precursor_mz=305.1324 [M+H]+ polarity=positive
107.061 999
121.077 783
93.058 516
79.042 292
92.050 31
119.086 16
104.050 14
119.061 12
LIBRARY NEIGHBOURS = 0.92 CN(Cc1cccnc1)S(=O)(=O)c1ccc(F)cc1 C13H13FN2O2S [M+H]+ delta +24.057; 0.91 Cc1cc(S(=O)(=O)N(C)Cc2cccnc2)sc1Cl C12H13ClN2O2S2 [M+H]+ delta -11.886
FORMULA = C16H20N2O2S
FRAGMENTS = 121.077 C7H9N2+, 107.061 C6H7N2+, 93.058 C6H7N+
SMILES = O=S(=O)(c1c(C)cc(C)cc1C)N(C)Cc1cccnc1
INSTRUMENT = Bruker timsTOF Pro 2
COLLISION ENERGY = 40 eV
CCS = 173.6
